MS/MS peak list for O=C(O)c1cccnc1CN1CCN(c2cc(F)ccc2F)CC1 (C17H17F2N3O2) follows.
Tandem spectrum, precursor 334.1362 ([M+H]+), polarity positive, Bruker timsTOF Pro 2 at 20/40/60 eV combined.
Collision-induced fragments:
92.0501 2
108.0452 2
135.0926 3
136.0401 5 C7H6NO2+
140.0315 10 C7H4F2N+
156.0630 19 C8H8F2N+
161.0719 3
168.0630 9 C9H8F2N+
179.0823 3 C9H11N2O2+
196.0818 8 C10H10F2N2+
211.1047 11 C11H13F2N2+
290.1467 6 C16H18F2N3+
334.1376 100 C17H18F2N3O2+
CCS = 176.8
